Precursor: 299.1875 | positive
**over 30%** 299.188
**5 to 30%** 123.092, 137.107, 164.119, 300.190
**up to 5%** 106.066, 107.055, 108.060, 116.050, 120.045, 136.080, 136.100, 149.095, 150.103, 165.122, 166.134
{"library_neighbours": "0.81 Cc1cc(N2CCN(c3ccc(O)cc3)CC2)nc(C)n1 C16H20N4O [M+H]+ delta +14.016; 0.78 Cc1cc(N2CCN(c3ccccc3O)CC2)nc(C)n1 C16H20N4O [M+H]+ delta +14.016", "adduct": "[M+H]+", "formula": "C17H22N4O", "precursor_ion": "C17H23N4O+", "smiles": "N1(c2ccc(O)cc2)CCN(c2cc(CC)nc(C)n2)CC1", "name": "4-[4-(6-ethyl-2-methylpyrimidin-4-yl)piperazin-1-yl]phenol", "instrument": "Bruker timsTOF Pro 2", "collision_energy": "20/40/60 eV combined", "ccs": "180.4"}
